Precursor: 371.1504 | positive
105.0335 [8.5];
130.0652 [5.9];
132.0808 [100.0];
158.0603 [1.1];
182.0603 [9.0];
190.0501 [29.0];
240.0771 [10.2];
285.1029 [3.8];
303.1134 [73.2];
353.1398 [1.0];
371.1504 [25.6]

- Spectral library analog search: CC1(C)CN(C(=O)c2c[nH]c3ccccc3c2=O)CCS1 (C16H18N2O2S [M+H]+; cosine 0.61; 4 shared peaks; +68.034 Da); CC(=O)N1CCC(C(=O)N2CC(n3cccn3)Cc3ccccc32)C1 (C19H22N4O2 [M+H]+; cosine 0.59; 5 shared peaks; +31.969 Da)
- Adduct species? [M+H]+
- Neutral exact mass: 370.1430
- Chemical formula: C22H18N4O2
- Fragment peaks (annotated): 303.1134 C19H15N2O2+, 285.1029 C19H13N2O+, 132.0808 C9H10N+, 130.0652 C9H8N+
- Going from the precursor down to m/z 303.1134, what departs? C3H4N2
- 2D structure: O=C(c1coc(-c2ccccc2)n1)N1CC(n2cccn2)Cc2ccccc21
- Instrument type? Orbitrap ID-X
- Which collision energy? NCE 20
